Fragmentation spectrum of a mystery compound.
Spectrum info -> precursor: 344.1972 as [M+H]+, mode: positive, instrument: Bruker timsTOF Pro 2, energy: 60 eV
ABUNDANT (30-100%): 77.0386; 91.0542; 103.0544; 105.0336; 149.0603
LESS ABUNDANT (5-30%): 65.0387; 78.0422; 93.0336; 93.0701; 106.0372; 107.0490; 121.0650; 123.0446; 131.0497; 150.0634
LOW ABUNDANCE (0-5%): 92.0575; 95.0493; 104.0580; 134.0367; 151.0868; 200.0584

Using [M+H]+, the arithmetic 344.1972 - 1.0073 gives 343.1899 Da for M.
Formula: C19H25N3O3, +1.0 ppm, RDBE 9 (one of 38 candidates at 10 ppm).
Can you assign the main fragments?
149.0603 C9H9O2+, loss of C10H17N3O
123.0446 C7H7O2+, loss of C12H19N3O
121.0650 C8H9O+, loss of C11H17N3O2
107.0490 C7H7O+, loss of C12H19N3O2
105.0336 C7H5O+, loss of C12H21N3O2
103.0544 C8H7+, loss of C11H19N3O3
93.0701 C7H9+, loss of C12H17N3O3
91.0542 C7H7+, loss of C12H19N3O3; benzyl/tropylium
77.0386 C6H5+, loss of C13H21N3O3; phenyl
Solution: N-[(2,3-dihydro-1,4-benzodioxin-5-yl)methyl]-N-ethyl-1-methyl-5-(propan-2-yl)-1H-pyrazole-3-carboxamide (C19H25N3O3), SMILES CCN(Cc1cccc2c1OCCO2)C(=O)c1cc(C(C)C)n(C)n1.
